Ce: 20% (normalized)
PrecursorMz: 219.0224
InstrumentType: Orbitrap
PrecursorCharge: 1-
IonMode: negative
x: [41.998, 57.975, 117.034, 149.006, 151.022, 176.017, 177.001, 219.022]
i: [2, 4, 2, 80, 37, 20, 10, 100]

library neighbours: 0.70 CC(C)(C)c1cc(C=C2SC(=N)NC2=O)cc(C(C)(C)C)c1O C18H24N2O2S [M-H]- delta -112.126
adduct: [M-H]-
neutral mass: 220.0306
formula: C10H8N2O2S
neutral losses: CHNO (isocyanic acid) to 176.017
diagnostic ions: 41.998 = cyanate
class: 1-hydroxy-2-unsubstituted benzenoids
smiles: S1C(=Cc2ccc(O)cc2)C(=O)N=C1N
